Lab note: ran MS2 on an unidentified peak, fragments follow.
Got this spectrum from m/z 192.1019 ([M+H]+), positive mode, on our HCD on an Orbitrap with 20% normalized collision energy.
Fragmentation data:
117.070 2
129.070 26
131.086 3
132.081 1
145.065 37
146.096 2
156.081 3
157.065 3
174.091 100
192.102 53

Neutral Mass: 191.0946
Precursor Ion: C11H14NO2+
Fragments: 174.091 C11H12NO+; 145.065 C10H9O+; 129.070 C10H9+
Neutral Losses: H2O (water) to 174.091
Formula: C11H13NO2
Rdbe: 6
Groups: carboxylic acid; secondary amine; benzene ring; pyrrolidine
Smiles: c1(C2CNCC2C(=O)O)ccccc1
Name: (3S,4R)-4-phenylpyrrolidine-3-carboxylic acid
